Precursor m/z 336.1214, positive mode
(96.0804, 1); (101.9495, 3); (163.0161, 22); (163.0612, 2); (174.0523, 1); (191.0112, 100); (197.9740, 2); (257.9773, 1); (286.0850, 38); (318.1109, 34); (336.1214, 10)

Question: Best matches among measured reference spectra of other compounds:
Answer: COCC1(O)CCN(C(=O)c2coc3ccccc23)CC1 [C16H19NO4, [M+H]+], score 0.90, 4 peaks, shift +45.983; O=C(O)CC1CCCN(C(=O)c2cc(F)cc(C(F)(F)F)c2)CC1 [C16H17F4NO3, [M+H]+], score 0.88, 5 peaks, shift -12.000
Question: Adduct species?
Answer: [M+H]+
Question: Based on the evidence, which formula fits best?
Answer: C15H17F4NO3
Question: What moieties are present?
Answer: amide; alcohol; methoxy; benzene ring; piperidine; trifluoromethyl; aryl fluoride
Question: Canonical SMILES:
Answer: COCC1(O)CCN(C(=O)c2cc(C(F)(F)F)ccc2F)CC1
Question: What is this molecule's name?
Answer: 1-[2-fluoro-5-(trifluoromethyl)benzoyl]-4-(methoxymethyl)piperidin-4-ol
Question: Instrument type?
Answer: Orbitrap ID-X
Question: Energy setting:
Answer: merged NCE 15/20/30/60
